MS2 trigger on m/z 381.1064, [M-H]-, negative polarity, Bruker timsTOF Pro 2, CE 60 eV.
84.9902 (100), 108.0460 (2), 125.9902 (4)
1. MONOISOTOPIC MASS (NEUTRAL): 382.1140
2. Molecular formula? C18H17F3N2O4
3. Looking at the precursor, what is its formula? C18H16F3N2O4-
4. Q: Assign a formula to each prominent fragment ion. 84.9902 CF3O-
5. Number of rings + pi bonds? 10
6. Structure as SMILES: O=C(Nc1ccccc1OC(F)(F)F)C1CCN(C(=O)c2ccco2)CC1
